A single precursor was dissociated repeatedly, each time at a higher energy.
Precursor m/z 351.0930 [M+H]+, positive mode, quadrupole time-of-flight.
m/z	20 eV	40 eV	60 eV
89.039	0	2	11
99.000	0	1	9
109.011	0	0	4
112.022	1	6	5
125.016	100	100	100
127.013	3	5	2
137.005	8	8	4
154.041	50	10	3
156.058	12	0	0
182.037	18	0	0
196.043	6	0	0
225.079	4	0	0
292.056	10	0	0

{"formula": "C17H19ClN2O2S", "smiles": "CC(=O)NC(CC(=O)N(C)Cc1cccc(Cl)c1)c1cccs1"}
